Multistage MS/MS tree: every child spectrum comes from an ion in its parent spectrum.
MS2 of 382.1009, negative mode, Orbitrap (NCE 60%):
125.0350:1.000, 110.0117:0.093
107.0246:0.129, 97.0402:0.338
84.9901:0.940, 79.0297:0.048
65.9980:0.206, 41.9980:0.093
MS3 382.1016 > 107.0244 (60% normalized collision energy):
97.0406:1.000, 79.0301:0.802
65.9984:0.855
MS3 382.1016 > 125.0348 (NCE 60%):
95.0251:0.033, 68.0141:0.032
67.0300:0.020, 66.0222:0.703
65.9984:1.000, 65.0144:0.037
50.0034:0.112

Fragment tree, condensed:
C17H15F3N3O4- -(C12H12F3NO3)-> C5H3N2O-
C17H15F3N3O4- -(C12H10F3NO2)-> C5H5N2O2-
ADDUCT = [M-H]-
FORMULA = C17H16F3N3O4
SMILES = COC(=O)c1cnn(CC(=O)NC2(c3ccc(OC(F)(F)F)cc3)CC2)c1
